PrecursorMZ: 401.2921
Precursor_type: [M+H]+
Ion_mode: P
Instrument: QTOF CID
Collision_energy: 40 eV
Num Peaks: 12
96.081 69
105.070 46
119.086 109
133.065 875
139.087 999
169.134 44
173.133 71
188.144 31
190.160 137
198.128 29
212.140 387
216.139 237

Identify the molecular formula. C23H36N4O2
What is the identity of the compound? N-{1-[(dimethylcarbamoyl)methyl]piperidin-4-yl}-2-(2,3-dimethylphenyl)piperidine-1-carboxamide
Enter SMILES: N(C)(C)C(=O)CN1CCC(NC(=O)N2CCCCC2c2cccc(C)c2C)CC1
